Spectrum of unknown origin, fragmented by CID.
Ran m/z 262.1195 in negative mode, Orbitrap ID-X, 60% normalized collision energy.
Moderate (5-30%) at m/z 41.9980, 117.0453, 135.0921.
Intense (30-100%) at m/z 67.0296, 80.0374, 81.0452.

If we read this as [M-H]-, the neutral should be 262.1195 + 1.0073 = 263.1268 Da.
My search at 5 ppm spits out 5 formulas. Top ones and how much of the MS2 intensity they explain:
C11H19F2N3S 0.0 ppm, 93%
C13H17N3O3 -0.8 ppm, 100%
C8H18ClN7O +2.4 ppm, 97%
C7H18N7O2P +3.1 ppm, 87%
Preferred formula C13H17N3O3 -- -0.8 ppm, RDBE 7, strongest fragment support.
Peak-by-peak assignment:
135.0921 C8H11N2-, loss of C5H5NO3
117.0453 C7H5N2-, loss of C6H11NO3
81.0452 C4H5N2-, loss of C9H11NO3
80.0374 C4H4N2-, loss of C9H12NO3
67.0296 C3H3N2-, loss of C10H13NO3
41.9980 CNO-, loss of C12H16N2O2; cyanate
Substructure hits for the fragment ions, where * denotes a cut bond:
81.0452 *c1cncn1C
80.0374 *c1cncn1C
67.0296 *c1cncn1*
Confirmed: n1cc(C2C(C(=O)O)CCC(=O)N2C2CC2)n(C)c1 (C13H17N3O3).
